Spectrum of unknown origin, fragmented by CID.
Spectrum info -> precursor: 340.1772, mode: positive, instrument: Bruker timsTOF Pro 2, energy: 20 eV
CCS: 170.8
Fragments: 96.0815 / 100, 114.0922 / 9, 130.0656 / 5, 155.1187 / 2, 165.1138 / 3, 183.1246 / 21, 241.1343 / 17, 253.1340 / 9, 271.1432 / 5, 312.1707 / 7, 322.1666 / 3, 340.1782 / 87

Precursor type [M+H]+; M(neutral) = 340.1772 - 1.0073 = 339.1699 Da.
Even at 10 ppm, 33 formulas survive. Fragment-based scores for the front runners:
C18H21N5O2 +1.2 ppm, 100%
C10H25N7O4S +3.1 ppm, 95%
C13H21F4N5O +5.0 ppm, 97%
C17H25NO6 +5.1 ppm, 95%
Most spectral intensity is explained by C18H21N5O2; it sits at +1.2 ppm with RDBE 11.
Subformula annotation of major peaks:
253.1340 C16H17N2O+, loss of C2H5N3O
241.1343 C15H17N2O+, loss of C3H5N3O
183.1246 C8H15N4O+, loss of C10H7NO
114.0922 C6H12NO+, loss of C12H10N4O
96.0815 C6H10N+, loss of C12H12N4O2
The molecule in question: 4-(3-{3-hydroxy-3-[(1H-1,2,3-triazol-1-yl)methyl]piperidin-1-yl}-3-oxopropyl)benzonitrile (C18H21N5O2), SMILES C(=O)(CCc1ccc(C#N)cc1)N1CCCC(O)(Cn2ccnn2)C1.
